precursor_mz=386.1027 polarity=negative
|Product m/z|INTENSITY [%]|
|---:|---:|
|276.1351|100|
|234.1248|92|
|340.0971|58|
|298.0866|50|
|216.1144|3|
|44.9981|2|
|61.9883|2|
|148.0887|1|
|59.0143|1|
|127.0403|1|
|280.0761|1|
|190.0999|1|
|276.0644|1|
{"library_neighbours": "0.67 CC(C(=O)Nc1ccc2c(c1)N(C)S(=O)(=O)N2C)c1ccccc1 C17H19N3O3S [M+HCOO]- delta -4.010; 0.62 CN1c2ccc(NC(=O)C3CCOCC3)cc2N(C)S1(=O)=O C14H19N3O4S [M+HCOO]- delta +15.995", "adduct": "[M+HCOO]-", "neutral_mass": "341.1045", "candidate_formulas": "C14H19N3O5S (-0.1 ppm), C9H18Cl2FN9 (-0.4 ppm), C9H20ClN7O3S (+2.4 ppm); 39 CHNOPSFCl formulas within 5 ppm", "formula": "C14H19N3O5S", "precursor_ion": "C15H20N3O7S-", "smiles": "CC(=O)OC(C)(C)C(=O)Nc1ccc2c(c1)N(C)S(=O)(=O)N2C", "instrument": "Orbitrap ID-X", "collision_energy": "NCE 20%"}
